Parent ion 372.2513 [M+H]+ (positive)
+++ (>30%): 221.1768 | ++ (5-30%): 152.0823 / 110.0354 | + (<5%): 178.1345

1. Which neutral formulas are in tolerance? C21H32F3NO (+1.1 ppm), C19H29N7O (+1.8 ppm), C13H34ClN7O3 (+7.7 ppm); 26 CHNOPSFCl formulas within 10 ppm
2. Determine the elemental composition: C19H29N7O
3. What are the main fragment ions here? 221.1768 C12H21N4+; 178.1345 C10H16N3+; 152.0823 C7H10N3O+; 110.0354 C4H4N3O+
4. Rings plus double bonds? 9
5. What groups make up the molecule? amide, piperazine, pyrazole, pyrimidine
6. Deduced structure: Cc1cc(N2CCN(C(=O)c3cnn(C(C)C)c3N)CC2)nc(C(C)C)n1
7. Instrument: Bruker timsTOF Pro 2
8. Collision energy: 40 eV
9. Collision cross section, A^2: 197.2
